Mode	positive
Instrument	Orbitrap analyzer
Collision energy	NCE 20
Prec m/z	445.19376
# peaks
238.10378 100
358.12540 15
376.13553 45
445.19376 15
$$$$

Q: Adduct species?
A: [M+H]+
Q: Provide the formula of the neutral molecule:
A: C24H26F2N2O4
Q: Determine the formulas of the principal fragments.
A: 358.12540 C20H18F2NO3+; 238.10378 C13H14F2NO+
Q: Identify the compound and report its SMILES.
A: O=C(c1ccc(OCC2CCCN(C(=O)c3ccc(F)c(F)c3)C2)cc1)N1CCOCC1
